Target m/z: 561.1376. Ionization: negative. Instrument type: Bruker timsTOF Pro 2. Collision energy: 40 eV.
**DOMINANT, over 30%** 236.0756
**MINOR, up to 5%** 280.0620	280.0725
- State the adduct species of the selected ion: [2M-H]-
- Exact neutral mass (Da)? 281.0722
- Which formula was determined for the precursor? C26H29N2O8S2-
- Elemental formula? C13H15NO4S
- Sum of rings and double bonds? 7
- Which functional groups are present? carboxylic acid; amide; morpholine; thiophene
- Proposed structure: O=C(O)c1ccc(C(=O)N2CCOCC2C2CC2)s1
